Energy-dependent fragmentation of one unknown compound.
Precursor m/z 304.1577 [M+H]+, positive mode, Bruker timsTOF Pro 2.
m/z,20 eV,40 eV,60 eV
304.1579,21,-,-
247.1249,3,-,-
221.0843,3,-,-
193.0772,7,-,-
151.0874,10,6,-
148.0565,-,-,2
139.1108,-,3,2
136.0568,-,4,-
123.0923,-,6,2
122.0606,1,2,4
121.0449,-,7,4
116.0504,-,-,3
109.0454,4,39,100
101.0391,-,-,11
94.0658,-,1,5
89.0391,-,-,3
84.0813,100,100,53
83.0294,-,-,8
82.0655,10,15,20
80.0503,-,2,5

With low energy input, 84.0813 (C5H10N+) is the prominent product ion; with high energy input, 109.0454 (C7H6F+) is.
Q: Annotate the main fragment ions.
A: 109.0454 C7H6F+, 84.0813 C5H10N+, 82.0655 C5H8N+
Q: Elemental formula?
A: C15H18FN5O
Q: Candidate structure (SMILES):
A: n1nn(C2CCNCC2)cc1C(=O)NCc1ccccc1F
Q: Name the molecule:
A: N-[(2-fluorophenyl)methyl]-1-(piperidin-4-yl)-1H-1,2,3-triazole-4-carboxamide
